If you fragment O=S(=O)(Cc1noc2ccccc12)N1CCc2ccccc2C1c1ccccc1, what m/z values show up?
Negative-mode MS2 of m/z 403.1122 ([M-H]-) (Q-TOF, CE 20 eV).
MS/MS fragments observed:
moz = 102.0354, intensity = 0.02, assignment = C7H4N-
moz = 118.0292, intensity = 0.17, assignment = C7H4NO-
moz = 130.0291, intensity = 1.00, assignment = C8H4NO-
moz = 132.0449, intensity = 0.30, assignment = C8H6NO-
moz = 196.0063, intensity = 0.03, assignment = C8H6NO3S-
moz = 261.1056, intensity = 0.04
moz = 272.0748, intensity = 0.96, assignment = C15H14NO2S-
